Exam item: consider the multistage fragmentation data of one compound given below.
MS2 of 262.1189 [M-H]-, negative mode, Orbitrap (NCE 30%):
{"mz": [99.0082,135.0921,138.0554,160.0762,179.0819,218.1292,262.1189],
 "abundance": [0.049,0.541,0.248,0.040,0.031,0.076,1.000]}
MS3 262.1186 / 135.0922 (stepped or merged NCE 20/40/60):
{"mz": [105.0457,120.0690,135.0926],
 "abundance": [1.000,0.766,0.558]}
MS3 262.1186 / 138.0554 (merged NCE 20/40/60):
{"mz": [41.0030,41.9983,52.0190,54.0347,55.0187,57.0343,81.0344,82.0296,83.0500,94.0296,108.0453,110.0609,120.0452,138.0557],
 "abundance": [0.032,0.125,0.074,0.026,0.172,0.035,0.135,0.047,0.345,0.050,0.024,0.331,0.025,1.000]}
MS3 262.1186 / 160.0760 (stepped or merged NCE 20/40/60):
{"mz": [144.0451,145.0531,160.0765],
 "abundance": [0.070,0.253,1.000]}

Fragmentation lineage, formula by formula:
C13H16N3O3-, minus C5H5NO3 gives C8H11N2-
C13H16N3O3-, minus C6H8N2O gives C7H8NO2-
formula	C13H17N3O3
smiles	Cc1c(C2C(C(=O)O)CC(=O)N2C2CC2)cnn1C
